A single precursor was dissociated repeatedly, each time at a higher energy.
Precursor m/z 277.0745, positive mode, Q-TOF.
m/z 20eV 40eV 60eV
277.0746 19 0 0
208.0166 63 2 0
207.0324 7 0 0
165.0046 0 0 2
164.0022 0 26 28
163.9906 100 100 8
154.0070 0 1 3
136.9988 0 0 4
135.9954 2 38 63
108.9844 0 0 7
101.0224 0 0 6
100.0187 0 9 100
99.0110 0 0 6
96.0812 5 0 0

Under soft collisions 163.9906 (C8H3ClNO+) leads; under hard collisions 100.0187 (C7H2N+) leads.
{"adduct": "[M+H]+", "formula": "C14H13ClN2O2", "smiles": "N#Cc1ccc(Cl)c(C(=O)N2CCOCC23CC3)c1"}
